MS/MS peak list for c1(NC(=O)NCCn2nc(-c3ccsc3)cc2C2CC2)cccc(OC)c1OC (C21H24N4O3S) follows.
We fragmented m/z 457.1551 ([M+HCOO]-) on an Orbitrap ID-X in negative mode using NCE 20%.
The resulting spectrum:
strong (>30%): 44.9977 152.0708 411.1488 [C21H23N4O3S-]
medium (5-30%): 137.0474 189.0483 [C10H9N2S-] 221.0922 [C11H13N2O3-]
